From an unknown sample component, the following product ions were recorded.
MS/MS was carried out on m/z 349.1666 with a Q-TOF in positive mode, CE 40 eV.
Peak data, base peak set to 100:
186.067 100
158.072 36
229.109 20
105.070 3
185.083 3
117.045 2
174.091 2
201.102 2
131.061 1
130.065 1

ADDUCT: [M+H]+
FORMULA: C20H20N4O2
SMILES: Cc1nnc(-c2ccc(C(=O)N3CCOCC3c3ccccc3)cc2)[nH]1
NAME: 4-[4-(5-methyl-4H-1,2,4-triazol-3-yl)benzoyl]-3-phenylmorpholine
